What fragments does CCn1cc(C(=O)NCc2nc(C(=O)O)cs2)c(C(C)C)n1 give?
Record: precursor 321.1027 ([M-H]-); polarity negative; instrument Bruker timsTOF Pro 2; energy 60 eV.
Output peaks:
30-100%: 70.9836,111.0016,112.0106. 5-30%: 71.9915,83.9906,134.0747. 0-5%: 97.9965,134.0360.
Collision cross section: 179.4
